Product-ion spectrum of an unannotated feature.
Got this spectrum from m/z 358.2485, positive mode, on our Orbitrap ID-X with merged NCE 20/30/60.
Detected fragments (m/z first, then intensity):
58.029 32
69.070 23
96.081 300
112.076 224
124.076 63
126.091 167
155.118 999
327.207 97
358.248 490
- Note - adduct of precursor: [M+H]+
- Precursor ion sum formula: C21H32N3O2+
- m/z 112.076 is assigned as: C6H10NO+
- Identify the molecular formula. C21H31N3O2
- What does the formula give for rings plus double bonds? 8
- Substructure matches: amide, tertiary amine, benzene ring, piperidine
- Deduced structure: CNC(=O)C1CCN(CC(=O)N2CCC(Cc3ccccc3)CC2)CC1
